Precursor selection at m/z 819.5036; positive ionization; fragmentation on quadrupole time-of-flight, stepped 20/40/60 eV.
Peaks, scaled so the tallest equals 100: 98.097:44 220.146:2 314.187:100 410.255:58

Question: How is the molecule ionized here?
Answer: [2M+H]+
Question: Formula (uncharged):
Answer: C23H31N5O2
Question: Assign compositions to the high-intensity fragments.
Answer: 410.255 C23H32N5O2+; 314.187 C18H24N3O2+; 98.097 C6H12N+
Question: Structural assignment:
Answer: O(C)c1ccc2[nH]cc(CCNC(=O)N3CCCCCC3c3c(C)n[nH]c3C)c2c1
Question: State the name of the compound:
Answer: 2-(3,5-dimethyl-1H-pyrazol-4-yl)-N-[2-(5-methoxy-1H-indol-3-yl)ethyl]azepane-1-carboxamide
